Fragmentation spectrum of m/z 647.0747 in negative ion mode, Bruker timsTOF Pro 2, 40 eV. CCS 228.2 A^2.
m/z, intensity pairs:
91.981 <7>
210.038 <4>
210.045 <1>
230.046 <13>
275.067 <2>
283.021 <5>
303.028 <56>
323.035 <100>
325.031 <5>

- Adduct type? [2M-H]-
- Formula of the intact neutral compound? C11H14F2N2O3S2
- Structural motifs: amide; sulfonamide; thiophene
- Which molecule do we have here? N-cyclopropyl-N-(2,2-difluoroethyl)-4-(methylsulfamoyl)thiophene-2-carboxamide
- Write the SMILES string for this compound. CNS(=O)(=O)c1csc(C(=O)N(CC(F)F)C2CC2)c1
